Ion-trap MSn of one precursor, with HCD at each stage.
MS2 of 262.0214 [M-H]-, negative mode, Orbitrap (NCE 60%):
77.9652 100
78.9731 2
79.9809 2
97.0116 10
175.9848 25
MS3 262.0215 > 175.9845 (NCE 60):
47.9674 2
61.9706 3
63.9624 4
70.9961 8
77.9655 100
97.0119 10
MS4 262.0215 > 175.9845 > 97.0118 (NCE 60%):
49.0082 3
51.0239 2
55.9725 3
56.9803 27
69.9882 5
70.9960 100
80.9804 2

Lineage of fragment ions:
C9H12NO4S2- -(C4H6O2)-> C5H6NO2S2- -(HNO2S)-> C5H5S-
{"formula": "C9H13NO4S2", "smiles": "O=C(O)CC(C)NS(=O)(=O)c1sccc1C"}
